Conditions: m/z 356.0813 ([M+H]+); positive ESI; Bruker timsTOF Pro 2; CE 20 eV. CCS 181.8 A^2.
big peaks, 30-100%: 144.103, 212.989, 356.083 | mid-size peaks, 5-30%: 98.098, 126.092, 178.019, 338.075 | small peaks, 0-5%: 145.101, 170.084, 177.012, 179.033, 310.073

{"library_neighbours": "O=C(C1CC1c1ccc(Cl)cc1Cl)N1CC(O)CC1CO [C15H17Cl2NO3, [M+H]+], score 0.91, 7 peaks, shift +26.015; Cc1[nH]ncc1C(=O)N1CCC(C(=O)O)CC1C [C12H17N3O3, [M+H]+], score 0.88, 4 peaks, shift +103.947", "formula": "C17H19Cl2NO3", "fragments": "338.075 C17H18Cl2NO2+; 212.989 C10H7Cl2O+; 144.103 C7H14NO2+; 126.092 C7H12NO+; 98.098 C6H12N+", "groups": "carboxylic acid, amide, benzene ring, piperidine, aryl chloride", "smiles": "O=C(C1CC1c1ccc(Cl)cc1Cl)N1CC(C(=O)O)CCC1C"}
